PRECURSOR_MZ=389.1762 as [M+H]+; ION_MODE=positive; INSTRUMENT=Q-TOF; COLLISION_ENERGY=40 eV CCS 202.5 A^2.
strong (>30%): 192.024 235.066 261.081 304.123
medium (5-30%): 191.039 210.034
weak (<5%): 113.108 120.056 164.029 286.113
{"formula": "C18H24N6O2S", "groups": "amide, tertiary amine, piperazine, pyrazole, thiazole", "smiles": "CC(C(=O)NC1CC1)N1CCN(C(=O)c2csc(-c3cnn(C)c3)n2)CC1"}
